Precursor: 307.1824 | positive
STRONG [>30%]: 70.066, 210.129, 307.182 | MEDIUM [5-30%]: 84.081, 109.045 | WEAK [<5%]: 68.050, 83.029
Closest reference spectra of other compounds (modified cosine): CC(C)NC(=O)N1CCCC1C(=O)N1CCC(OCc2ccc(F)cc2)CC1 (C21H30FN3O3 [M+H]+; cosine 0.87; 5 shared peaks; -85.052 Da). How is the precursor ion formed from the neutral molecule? [M+H]+. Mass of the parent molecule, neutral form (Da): 306.1744. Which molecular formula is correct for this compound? C17H23FN2O2. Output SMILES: c1ccc(COC2CCN(C(=O)C3CCCN3)CC2)c(F)c1. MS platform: Bruker timsTOF Pro 2. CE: stepped 20/40/60 eV. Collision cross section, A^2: 164.2.
